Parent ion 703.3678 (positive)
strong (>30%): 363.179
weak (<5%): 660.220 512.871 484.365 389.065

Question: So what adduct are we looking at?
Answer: [2M+Na]+
Question: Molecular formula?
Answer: C19H24N4O2
Question: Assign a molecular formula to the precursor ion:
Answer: C38H48N8NaO4+
Question: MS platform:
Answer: Bruker timsTOF Pro 2
Question: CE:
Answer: 60 eV
Question: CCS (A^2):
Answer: 268.6
